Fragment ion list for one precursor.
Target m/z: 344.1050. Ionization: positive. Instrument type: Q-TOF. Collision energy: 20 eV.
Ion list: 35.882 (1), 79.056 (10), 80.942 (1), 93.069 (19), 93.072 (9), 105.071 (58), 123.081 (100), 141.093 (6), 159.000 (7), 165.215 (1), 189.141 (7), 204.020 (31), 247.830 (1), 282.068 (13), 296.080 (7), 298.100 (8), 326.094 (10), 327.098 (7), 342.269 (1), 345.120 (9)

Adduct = [M+H]+
Formula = C16H19ClFNO4
Smiles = O=C(COc1ccc(Cl)c(F)c1)NC1CC(O)C12CCOCC2
